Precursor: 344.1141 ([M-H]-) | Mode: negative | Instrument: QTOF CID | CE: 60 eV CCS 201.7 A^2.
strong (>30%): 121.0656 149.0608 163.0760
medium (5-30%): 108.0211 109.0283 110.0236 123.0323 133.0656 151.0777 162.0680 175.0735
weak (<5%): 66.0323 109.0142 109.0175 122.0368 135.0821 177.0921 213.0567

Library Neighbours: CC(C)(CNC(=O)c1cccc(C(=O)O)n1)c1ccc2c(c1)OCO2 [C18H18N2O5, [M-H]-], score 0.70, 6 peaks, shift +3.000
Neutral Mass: 345.1212
Candidate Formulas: C18H19NO6 (+0.4 ppm), C11H25ClFN5S2 (-2.9 ppm), C12H20N5O5P (+3.4 ppm), C9H18F3N7O2S (+5.5 ppm); 67 CHNOPSFCl formulas within 10 ppm
Formula: C18H19NO6
Fragments: 163.0760 C10H11O2-; 149.0608 C9H9O2-; 123.0323 C6H5NO2-; 121.0656 C8H9O-; 110.0236 C5H4NO2-
Smiles: CC(C)(CNC(=O)c1ccc(C(=O)O)o1)c1ccc2c(c1)OCCO2
